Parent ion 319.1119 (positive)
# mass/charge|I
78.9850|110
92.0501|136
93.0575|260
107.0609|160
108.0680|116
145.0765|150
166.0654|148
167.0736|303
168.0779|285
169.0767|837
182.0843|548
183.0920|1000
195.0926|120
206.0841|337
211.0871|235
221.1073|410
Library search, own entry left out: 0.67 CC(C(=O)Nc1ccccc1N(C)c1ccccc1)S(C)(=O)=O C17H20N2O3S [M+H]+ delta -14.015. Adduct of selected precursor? [M+H]+. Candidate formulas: C16H18N2O3S (+2.5 ppm), C12H22F3O2PS (+5.0 ppm), C8H23ClN6OS2 (-5.4 ppm), C12H24ClFO4S (-6.8 ppm), C9H18F3N4O3P (-7.0 ppm); 65 CHNOPSFCl formulas within 10 ppm. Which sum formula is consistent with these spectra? C16H18N2O3S. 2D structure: c1ccc(Nc2ccccc2)c(NC(=O)C(C)S(C)(=O)=O)c1. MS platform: Bruker timsTOF Pro 2. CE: 60 eV. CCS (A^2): 170.2.
